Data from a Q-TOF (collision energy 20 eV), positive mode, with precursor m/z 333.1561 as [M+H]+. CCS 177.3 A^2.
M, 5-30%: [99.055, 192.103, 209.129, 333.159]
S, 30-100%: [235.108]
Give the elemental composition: C16H20N4O4. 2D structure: COc1cc(C2OCCCC2NC(=O)Nc2cc(C)on2)ccn1.
